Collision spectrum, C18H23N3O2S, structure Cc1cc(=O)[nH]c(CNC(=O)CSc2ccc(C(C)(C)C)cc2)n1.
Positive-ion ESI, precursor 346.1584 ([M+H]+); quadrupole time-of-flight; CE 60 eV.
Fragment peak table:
111.056 100
84.045 31
140.083 25
123.027 14
123.056 6
124.063 5
138.067 4
Ion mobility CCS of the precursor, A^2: 182.9
